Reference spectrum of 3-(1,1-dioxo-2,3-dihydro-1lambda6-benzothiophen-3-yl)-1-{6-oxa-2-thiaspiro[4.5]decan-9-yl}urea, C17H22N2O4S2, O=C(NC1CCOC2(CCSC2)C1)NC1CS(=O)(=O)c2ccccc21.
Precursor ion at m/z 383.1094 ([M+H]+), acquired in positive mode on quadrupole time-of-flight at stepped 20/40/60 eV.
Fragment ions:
```text
103.0543 (23) C8H7+
105.0700 (14) C8H9+
157.0687 (16) C8H13OS+
167.0165 (33) C8H7O2S+
174.0954 (11) C8H16NOS+
184.0432 (100) C8H10NO2S+
200.0743 (12) C9H14NO2S+
```
CCS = 184.8
